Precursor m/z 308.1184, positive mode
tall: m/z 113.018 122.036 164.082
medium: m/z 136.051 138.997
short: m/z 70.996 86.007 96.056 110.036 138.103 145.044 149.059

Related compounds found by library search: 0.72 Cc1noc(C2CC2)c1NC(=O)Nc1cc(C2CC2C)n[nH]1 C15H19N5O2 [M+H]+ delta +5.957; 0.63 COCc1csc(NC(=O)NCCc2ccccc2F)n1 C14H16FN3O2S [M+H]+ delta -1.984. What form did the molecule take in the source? [M+H]+. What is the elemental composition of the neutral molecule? C13H17N5O2S. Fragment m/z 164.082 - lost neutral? C5H8N2OS. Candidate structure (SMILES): COCc1csc(NC(=O)Nc2cc(C3CC3C)n[nH]2)n1. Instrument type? Bruker timsTOF Pro 2. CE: 40 eV. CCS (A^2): 175.7.
